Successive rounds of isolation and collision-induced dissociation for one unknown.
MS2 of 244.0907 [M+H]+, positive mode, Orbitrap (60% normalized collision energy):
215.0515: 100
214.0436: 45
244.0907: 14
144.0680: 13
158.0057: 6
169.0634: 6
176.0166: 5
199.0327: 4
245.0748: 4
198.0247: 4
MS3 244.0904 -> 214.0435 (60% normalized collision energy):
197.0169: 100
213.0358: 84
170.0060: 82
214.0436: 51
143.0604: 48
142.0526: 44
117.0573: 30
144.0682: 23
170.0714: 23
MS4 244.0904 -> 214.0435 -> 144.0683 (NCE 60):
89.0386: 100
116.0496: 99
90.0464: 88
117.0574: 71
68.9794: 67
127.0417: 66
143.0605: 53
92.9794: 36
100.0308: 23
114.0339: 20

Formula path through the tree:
C13H14N3S+ -(C2H6)-> C11H8N3S+
FORMULA	C13H13N3S
SMILES	CCCc1nc2c(N)nc3ccccc3c2s1
